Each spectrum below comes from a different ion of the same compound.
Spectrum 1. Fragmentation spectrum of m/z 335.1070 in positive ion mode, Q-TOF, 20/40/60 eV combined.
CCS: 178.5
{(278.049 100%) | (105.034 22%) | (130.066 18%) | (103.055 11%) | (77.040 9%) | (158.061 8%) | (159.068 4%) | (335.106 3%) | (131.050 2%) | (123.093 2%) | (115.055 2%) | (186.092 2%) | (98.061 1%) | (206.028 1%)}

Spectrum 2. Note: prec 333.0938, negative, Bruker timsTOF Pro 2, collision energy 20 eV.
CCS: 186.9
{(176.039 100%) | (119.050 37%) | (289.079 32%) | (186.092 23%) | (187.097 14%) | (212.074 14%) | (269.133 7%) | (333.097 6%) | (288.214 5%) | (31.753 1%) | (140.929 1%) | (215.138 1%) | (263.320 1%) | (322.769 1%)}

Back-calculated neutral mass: 334.0997 from 335.1070 as [M+H]+; 334.1011 from 333.0938 as [M-H]-.
What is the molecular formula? C16H18N2O4S
Fragment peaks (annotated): from the [M+H]+ precursor, 278.049 C13H12NO4S+; 159.068 C10H9NO+; 158.061 C10H8NO+; 130.066 C9H8N+; 77.040 C6H5+
Deduced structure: CC(C(=O)NC1CC1)S(=O)(=O)Cc1cc(-c2ccccc2)on1
